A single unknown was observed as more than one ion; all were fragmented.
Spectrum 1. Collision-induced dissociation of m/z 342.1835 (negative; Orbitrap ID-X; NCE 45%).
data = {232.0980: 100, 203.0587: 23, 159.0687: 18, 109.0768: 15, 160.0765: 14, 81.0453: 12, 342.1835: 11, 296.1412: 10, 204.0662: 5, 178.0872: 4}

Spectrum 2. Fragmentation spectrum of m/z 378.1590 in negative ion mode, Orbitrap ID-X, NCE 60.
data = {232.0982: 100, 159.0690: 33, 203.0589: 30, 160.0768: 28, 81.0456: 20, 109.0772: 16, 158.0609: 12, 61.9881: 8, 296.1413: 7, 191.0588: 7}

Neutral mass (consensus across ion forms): 343.1908 from 342.1835 as [M-H]-, 343.1896 from 378.1590 as [M+Cl]-
Q: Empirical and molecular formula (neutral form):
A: C19H25N3O3
Q: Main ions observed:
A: from the [M-H]- precursor, 232.0980 C13H14NO3-, 203.0587 C11H9NO3-, 160.0765 C10H10NO-, 159.0687 C10H9NO-, 109.0768 C6H9N2-
Q: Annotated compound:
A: ethyl 4-(1-ethyl-5-methyl-1H-pyrazol-4-yl)-2-methyl-5-oxo-1,4,5,6,7,8-hexahydro-3-quinolinecarboxylate
Q: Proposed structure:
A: CCOC(=O)C1=C(C)NC2=C(C(=O)CCC2)C1c1cnn(CC)c1C
